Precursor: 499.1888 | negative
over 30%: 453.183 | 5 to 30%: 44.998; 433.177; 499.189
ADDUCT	[M+HCOO]-
NEUTRAL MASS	454.1922
CANDIDATE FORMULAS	C15H25F3N8O5 (+1.3 ppm), C11H33ClFN10O2PS (-2.8 ppm), C24H32ClFO5 (-3.6 ppm); 103 CHNOPSFCl formulas within 5 ppm
FORMULA	C24H32ClFO5
NEUTRAL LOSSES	CH2O2 (formic acid from the adduct) to 453.183
CLASS	Pregnane steroids
GROUPS	ketone, alcohol, steroid-type tetracycle
SMILES	CC1(C)OC2CC3C4CCC5=CC(=O)CCC5(C)C4(F)C(O)CC3(C)C2(C(=O)CCl)O1
NAME	halcinonide
INSTRUMENT	Orbitrap ID-X, MSn scans merged into one pseudo-MS2
COLLISION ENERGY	stepped or merged NCE 15/20/40/60
